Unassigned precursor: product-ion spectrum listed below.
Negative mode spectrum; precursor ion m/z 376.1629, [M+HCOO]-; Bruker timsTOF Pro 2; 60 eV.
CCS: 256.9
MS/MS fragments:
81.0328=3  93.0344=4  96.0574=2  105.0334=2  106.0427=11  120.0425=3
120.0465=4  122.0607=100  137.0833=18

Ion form [M+HCOO]-; neutral M computed as 376.1629 - 44.9982 = 331.1647.
formula_candidates=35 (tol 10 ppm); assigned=C16H21N5O3; error=+0.8 ppm; rdbe=9
Subformula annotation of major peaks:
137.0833 C6H9N4-, loss of C11H13NO5
122.0607 C7H8NO-, loss of C10H14N4O4
120.0465 C7H6NO-, loss of C10H16N4O4
106.0427 C5H4N3-, loss of C12H18N2O5
93.0344 C6H5O-, loss of C11H17N5O4
81.0328 C5H5O-, loss of C12H17N5O4
The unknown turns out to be 1-{[2-(2-hydroxyethoxy)phenyl]methyl}-3-{5H,6H,7H,8H-[1,2,4]triazolo[1,5-a]pyridin-6-yl}urea; its formula is C16H21N5O3 and its SMILES is O=C(NCc1ccccc1OCCO)NC1CCc2ncnn2C1.
Stereochemistry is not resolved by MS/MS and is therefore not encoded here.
